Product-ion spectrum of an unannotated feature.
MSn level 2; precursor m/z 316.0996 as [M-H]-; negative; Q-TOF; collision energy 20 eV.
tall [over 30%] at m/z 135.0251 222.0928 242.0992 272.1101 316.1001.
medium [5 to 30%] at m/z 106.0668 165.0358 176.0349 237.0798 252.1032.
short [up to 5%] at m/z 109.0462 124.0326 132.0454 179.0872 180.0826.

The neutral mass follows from [M-H]- as 316.0996 + 1.0073 = 317.1069 Da.
Accurate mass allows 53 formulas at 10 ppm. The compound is C17H16FNO4 (+1.7 ppm, 10 rings plus double bonds).
Here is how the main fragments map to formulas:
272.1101 C16H15FNO2-, loss of carbon dioxide (CO2)
252.1032 C16H14NO2-, loss of CHFO2
242.0992 C15H13FNO-, loss of C2H2O3
237.0798 C15H11NO2-, loss of C2H4FO2
222.0928 C15H12NO-, loss of C2H3FO3
165.0358 C9H6FO2-, loss of C8H9NO2
135.0251 C8H4FO-, loss of C9H11NO3
Likely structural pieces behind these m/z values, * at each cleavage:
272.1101 *c1ccc(NC(=O)Cc2ccc(OC)c(F)c2)cc1C
252.1032 *c1ccc(NC(=O)Cc2ccc(OC)c(*)c2)cc1C
242.0992 *c1ccc(NC(=O)Cc2ccc(*)c(F)c2)cc1C
165.0358 *C(=O)Cc1ccc(OC)c(F)c1
The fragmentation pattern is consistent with COc1ccc(CC(=O)Nc2ccc(C(=O)O)c(C)c2)cc1F, formula C17H16FNO4.
